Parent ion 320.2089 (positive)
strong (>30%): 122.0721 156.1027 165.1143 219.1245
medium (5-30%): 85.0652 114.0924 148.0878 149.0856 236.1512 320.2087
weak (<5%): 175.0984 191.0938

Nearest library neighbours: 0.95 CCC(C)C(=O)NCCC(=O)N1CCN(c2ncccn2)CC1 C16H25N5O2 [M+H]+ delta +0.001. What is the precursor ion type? [M+H]+. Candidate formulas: C16H25N5O2 (+2.5 ppm), C13H29N5O2S (-8.1 ppm), C13H26F5N3 (-9.6 ppm); 11 CHNOPSFCl formulas within 10 ppm. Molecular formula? C16H25N5O2. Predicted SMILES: CC(C)CC(=O)NCCC(=O)N1CCN(c2ncccn2)CC1. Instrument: Bruker timsTOF Pro 2. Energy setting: stepped 20/40/60 eV. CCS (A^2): 181.7.
